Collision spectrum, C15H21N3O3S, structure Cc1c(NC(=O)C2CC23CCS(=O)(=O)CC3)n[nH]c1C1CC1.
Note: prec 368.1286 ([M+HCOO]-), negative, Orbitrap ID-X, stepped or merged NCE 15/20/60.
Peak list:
63.962/230 64.970/92 136.087/425 162.067/104 322.123/999
